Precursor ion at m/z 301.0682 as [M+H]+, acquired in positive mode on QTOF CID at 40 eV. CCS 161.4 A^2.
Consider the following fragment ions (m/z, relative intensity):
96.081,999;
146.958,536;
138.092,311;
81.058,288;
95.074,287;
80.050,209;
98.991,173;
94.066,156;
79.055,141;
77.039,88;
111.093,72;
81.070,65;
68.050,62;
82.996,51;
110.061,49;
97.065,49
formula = C12H16N2O3S2
smiles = Cc1noc(C)c1CC(C)NS(=O)(=O)c1cccs1
